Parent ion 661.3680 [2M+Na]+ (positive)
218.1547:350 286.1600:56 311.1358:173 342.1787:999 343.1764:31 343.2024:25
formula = C17H25N3O3
groups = amide; imide; methoxy; tertiary amine; urea; benzene ring; piperidine
smiles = C1CCC(Cc2ccccc2OC)CN1CC(=O)NC(=O)NC
instrument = Bruker timsTOF Pro 2
collision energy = stepped 20/40/60 eV
ccs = 259.5
